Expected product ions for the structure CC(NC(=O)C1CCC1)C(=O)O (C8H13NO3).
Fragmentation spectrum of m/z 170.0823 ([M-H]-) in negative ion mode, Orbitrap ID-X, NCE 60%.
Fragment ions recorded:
88.0399:999 98.0606:251 41.9981:228
